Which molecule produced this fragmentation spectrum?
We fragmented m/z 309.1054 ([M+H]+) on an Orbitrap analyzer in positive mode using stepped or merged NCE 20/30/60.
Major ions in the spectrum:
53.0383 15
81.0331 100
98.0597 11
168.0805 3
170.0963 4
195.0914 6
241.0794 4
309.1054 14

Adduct [M+H]+ -> M = 309.1054 - 1.0073 = 308.0981 Da
5 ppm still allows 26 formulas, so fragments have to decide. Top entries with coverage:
C8H14F2N8OS +0.6 ppm, 100%
C18H16N2OS -0.7 ppm, 100%
C15H14F2N2O3 +2.8 ppm, 97%
C15H17FN2O2S -4.4 ppm, 100%
Result: C18H16N2OS (-0.7 ppm, RDBE 12). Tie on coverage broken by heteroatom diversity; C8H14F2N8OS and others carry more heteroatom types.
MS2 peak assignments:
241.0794 C14H13N2S+, loss of C4H4O
170.0963 C12H12N+, loss of C6H5NOS
98.0597 C5H8NO+, loss of C13H9NS
81.0331 C5H5O+, loss of C13H12N2S
53.0383 C4H5+, loss of C14H12N2OS
Annotation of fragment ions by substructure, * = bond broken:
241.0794 *CNC(=S)Nc1ccc(-c2ccccc2)cc1
170.0963 *Nc1ccc(-c2ccccc2)cc1
98.0597 *NCc1ccco1
81.0331 *Cc1ccco1
The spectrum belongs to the C18H16N2OS compound c1(NC(=S)NCc2ccco2)ccc(-c2ccccc2)cc1.
